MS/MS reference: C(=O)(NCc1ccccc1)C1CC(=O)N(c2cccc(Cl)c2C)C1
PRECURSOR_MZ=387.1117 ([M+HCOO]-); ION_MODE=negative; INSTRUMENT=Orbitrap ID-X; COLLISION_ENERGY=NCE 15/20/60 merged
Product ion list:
+++ (> 30 %) at m/z 44.9977	188.0708.
++ (5–30 %) at m/z 160.0759	341.1054.
+ (≤ 5 %) at m/z 41.9980	97.0163	160.0396.
